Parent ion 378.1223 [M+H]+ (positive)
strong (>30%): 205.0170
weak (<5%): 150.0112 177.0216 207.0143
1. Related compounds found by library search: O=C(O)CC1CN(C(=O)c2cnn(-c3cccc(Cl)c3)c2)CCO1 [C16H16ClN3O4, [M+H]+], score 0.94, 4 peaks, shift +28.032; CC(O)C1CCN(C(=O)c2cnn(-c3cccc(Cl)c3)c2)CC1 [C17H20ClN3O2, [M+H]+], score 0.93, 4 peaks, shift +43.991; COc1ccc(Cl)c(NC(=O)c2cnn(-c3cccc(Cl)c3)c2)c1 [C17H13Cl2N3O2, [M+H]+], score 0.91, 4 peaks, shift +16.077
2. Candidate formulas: C18H20ClN3O4 (+2.1 ppm), C17H23ClF2NO2P (+7.2 ppm), C15H22Cl2FN5O (-9.3 ppm); 118 CHNOPSFCl formulas within 10 ppm
3. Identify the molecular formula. C18H20ClN3O4
4. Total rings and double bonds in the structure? 10
5. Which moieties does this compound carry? carboxylic acid; amide; benzene ring; pyrazole; aryl chloride
6. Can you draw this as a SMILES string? O=C(O)CCN(C(=O)c1cnn(-c2ccc(Cl)cc2)c1)C1CCOCC1
7. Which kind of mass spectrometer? Bruker timsTOF Pro 2
8. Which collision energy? 40 eV
9. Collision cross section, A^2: 190.9
